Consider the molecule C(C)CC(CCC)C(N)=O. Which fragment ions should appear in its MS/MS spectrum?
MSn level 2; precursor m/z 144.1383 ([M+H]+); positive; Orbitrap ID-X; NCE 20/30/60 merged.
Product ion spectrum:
SMALL (below 5%): m/z 44.013 [CH2NO+] 67.054 [C5H7+] 70.065 [C4H8N+]
MEDIUM (5-30%): m/z 41.038 [C3H5+] 43.054 [C3H7+] 55.018 [C3H3O+] 57.070 [C4H9+] 71.049 [C4H7O+] 72.044 [C3H6NO+] 116.107 [C6H14NO+] 126.127 [C8H16N+]
LARGE (above 30% of base peak): m/z 144.138 [C8H18NO+]
